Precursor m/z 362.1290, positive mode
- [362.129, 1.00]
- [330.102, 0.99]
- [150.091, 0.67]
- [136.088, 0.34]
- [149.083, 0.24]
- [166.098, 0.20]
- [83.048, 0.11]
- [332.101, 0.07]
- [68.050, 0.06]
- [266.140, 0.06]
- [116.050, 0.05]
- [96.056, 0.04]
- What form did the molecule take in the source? [M+H]+
- Possible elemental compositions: C18H20ClF4N (-0.9 ppm), C16H25ClNO4P (+2.1 ppm), C16H19N5O3S (+2.4 ppm), C12H18F2N7O2P (-2.9 ppm), C10H19ClF3N7O2 (-6.5 ppm); 87 CHNOPSFCl formulas within 10 ppm
- Formula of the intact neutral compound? C16H19N5O3S
- Looking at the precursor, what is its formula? C16H20N5O3S+
- Give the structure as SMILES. COCc1nc2n(n1)CCCC2NS(=O)(=O)c1ccc(C#N)cc1C
- MS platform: Bruker timsTOF Pro 2
- Energy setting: 20/40/60 eV combined
- Collision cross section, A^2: 186.7
